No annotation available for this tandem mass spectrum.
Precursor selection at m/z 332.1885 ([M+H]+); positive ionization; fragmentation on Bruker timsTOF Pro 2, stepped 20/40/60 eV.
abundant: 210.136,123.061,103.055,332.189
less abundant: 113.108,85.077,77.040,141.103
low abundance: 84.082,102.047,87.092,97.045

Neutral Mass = 331.1808
Precursor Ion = C17H23FN5O+
Fragments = 210.136 C9H16N5O+; 141.103 C7H13N2O+; 123.061 C8H8F+; 113.108 C6H13N2+; 85.077 C4H9N2+
Formula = C17H22FN5O
Rdbe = 9
Groups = amide, tertiary amine, benzene ring, piperazine, aryl fluoride
Smiles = CC(c1cccc(F)c1)N1CCN(C(=O)C(C)n2cncn2)CC1
